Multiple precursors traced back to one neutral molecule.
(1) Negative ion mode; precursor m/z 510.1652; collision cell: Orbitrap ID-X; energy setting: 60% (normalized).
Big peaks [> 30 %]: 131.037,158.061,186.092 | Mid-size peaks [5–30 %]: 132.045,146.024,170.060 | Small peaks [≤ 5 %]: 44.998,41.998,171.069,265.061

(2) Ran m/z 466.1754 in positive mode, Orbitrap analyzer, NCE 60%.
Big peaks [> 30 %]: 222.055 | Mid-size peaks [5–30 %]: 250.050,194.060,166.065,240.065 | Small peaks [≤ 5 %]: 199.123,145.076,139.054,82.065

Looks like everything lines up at 465.1670 from 510.1652 as [M+HCOO]-, 465.1681 from 466.1754 as [M+H]+ neutral.
{"formula": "C28H23N3O4", "fragments": "from the [M+HCOO]- precursor, 186.092 C12H12NO-; 158.061 C10H8NO-; 146.024 C8H4NO2-; 132.045 C8H6NO-; 131.037 C8H5NO-", "smiles": "C1(=O)c2ccccc2C(=O)N1c1cccc(C(=O)N2CCC(C3C(=O)Nc4ccccc43)CC2)c1"}
